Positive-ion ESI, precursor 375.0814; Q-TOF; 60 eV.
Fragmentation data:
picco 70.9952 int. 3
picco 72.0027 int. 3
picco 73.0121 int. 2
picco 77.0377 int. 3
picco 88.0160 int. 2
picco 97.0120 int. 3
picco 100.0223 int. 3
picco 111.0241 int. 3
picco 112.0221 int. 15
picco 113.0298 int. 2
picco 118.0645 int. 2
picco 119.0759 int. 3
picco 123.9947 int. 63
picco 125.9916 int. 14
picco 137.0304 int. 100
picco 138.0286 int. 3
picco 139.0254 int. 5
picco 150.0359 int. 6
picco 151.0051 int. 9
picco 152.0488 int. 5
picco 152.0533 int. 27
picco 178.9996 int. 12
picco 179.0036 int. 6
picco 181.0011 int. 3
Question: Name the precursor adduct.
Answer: [M+H]+
Question: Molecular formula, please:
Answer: C16H15ClN6OS
Question: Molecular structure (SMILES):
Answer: Cc1csc(C2(NC(=O)c3ccc(-n4cnnn4)cc3Cl)CCC2)n1
